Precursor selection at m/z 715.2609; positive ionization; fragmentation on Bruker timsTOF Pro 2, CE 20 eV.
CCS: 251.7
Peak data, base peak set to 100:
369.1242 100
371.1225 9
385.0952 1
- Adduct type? [2M+Na]+
- neutral_monoisotopic_mass: 346.1351
- Deduce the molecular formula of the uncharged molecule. C18H22N2O3S
- Which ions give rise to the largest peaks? 369.1242 C18H22N2NaO3S+
